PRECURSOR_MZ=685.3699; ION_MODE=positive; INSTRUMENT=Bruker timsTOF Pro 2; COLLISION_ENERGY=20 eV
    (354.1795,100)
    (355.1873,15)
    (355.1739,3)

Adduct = [2M+Na]+
Formula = C18H25N3O3
Fragments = 354.1795 C18H25N3NaO3+
